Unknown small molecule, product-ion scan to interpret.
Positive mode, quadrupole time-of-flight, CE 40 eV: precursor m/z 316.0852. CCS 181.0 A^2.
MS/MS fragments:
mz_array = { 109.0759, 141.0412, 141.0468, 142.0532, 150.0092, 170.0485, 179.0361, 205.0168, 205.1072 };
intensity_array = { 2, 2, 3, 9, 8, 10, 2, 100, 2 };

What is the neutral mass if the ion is [M+H-NH3]+? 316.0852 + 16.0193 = 332.1045 Da.
Taking C16H17ClN4O2 from the 80 candidates at 10 ppm (+1.4 ppm error, RDBE 10).
Major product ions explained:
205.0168 C10H6ClN2O+, loss of C6H9NO
142.0532 C9H6N2+, loss of C7H9ClNO2
Matched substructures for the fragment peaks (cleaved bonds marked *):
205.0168 *C(=O)c1ccn(-c2ccc(Cl)cc2)n1
142.0532 *c1ccc(-n2ccc(*)n2)cc1
Solution: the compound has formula C16H17ClN4O2 and SMILES NC(=O)C1(NC(=O)c2ccn(-c3ccc(Cl)cc3)n2)CCCC1.
